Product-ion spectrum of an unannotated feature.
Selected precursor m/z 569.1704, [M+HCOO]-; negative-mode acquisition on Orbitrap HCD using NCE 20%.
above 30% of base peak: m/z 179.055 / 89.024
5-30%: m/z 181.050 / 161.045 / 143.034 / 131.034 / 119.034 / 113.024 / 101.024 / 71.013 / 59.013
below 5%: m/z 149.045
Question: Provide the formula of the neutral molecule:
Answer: C21H32O15
Question: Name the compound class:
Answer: Organic oxygen compounds / Organooxygen compounds
Question: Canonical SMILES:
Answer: OCC1OC(OCC2OC(OC3OC=CC4C(O)C5OC5(CO)C34)C(O)C(O)C2O)C(O)C(O)C1O
Question: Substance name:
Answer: Rehmannioside A
Question: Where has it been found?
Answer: Rehmannia glutinosa
